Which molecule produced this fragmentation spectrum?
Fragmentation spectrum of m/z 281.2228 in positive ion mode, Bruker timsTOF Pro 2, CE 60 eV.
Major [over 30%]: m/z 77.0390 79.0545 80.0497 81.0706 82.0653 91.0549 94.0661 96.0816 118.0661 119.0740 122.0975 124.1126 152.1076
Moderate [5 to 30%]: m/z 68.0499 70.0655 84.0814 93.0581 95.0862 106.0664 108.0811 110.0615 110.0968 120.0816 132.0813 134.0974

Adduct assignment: [M+H]+
Neutral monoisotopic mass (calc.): 280.2151
Q: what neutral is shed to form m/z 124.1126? C8H15NO2
Empirical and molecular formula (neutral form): C16H28N2O2
Structural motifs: amide; alcohol; tertiary amine; piperidine
Can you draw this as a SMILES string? CN(CC1(O)CCCC1)C(=O)C1CCN(C2CC2)CC1
